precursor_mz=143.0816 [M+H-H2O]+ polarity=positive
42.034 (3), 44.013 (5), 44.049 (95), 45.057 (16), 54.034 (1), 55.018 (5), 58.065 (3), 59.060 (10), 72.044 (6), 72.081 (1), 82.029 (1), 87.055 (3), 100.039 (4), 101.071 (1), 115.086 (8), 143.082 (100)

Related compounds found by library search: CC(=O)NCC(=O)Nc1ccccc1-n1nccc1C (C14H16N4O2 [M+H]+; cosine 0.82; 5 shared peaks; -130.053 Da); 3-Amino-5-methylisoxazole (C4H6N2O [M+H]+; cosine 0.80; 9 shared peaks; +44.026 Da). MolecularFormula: C6H12N2O3. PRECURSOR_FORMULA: C6H11N2O2+. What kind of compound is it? Fatty acids and conjugates. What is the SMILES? O=C(O)CCC(=O)NN(C)C. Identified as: Daminozide. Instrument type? Orbitrap ID-X. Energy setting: NCE 20/30/60 merged.
